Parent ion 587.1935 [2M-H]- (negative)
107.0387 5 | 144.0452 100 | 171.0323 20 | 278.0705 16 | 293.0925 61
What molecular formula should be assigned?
C17H14N2O3
What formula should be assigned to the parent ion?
C34H27N4O6-
What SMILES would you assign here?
COc1ccc(NC(=O)c2c[nH]c(=O)c3ccccc23)cc1
Structure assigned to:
N-(4-methoxyphenyl)-1-oxo-1,2-dihydroisoquinoline-4-carboxamide
Which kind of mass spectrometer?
Bruker timsTOF Pro 2
Collision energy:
60 eV
CCS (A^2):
249.5
